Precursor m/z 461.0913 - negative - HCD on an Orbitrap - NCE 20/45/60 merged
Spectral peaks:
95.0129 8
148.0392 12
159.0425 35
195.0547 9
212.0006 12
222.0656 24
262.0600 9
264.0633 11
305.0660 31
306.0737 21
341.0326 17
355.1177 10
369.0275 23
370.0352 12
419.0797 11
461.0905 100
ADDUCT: [M-H]-
FORMULA: C23H18N4O5S
SMILES: O=C1COc2ccc(S(=O)(=O)Nc3ccc4ncn(Cc5ccccc5)c(=O)c4c3)cc2N1
NAME: N-(3-benzyl-4-oxo-3,4-dihydroquinazolin-6-yl)-3-oxo-3,4-dihydro-2H-1,4-benzoxazine-6-sulfonamide
